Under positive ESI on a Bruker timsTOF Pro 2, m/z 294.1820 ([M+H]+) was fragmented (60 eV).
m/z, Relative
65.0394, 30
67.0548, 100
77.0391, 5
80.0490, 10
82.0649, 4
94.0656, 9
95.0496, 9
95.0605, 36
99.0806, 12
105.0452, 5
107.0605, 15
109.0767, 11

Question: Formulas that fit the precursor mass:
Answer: C8H23N9OS (+0.3 ppm), C15H23N3O3 (+2.7 ppm), C13H20FN7 (-5.8 ppm), C9H24N7O2P (+6.2 ppm); 14 CHNOPSFCl formulas within 10 ppm
Question: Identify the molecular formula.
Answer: C15H23N3O3
Question: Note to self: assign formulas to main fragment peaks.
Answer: 109.0767 C6H9N2+, 107.0605 C6H7N2+, 99.0806 C6H11O+, 95.0605 C5H7N2+, 95.0496 C6H7O+, 80.0490 C5H6N+, 67.0548 C5H7+, 65.0394 C5H5+
Question: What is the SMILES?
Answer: COCC1(C(=O)N2CCOC(c3cnn(C)c3)C2)CCC1
Question: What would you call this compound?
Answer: 4-[1-(methoxymethyl)cyclobutanecarbonyl]-2-(1-methyl-1H-pyrazol-4-yl)morpholine
